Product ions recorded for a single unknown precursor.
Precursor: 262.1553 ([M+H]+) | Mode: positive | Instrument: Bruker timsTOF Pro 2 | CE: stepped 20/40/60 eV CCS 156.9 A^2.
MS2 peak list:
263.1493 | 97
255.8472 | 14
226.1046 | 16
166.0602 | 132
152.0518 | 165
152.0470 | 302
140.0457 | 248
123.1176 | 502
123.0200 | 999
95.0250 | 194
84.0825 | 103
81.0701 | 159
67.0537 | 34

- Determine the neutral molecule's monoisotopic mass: 261.1477
- Which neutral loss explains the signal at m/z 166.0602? C7H12
- Neutral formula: C14H19N3O2
- What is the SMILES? CC(C)C1N(C(=O)c2ccc(=O)[nH]n2)CC12CCC2
